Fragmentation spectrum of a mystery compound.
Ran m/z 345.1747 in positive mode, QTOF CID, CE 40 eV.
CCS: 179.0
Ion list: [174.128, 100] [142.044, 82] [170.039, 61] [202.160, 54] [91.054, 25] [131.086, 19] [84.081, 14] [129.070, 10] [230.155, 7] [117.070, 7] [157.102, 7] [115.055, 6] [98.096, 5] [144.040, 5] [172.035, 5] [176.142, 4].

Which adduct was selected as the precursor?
[M+H]+
Composition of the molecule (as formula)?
C18H24N4OS
Write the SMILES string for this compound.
CC(Sc1nncn1C)C(=O)N1CCCCC1Cc1ccccc1
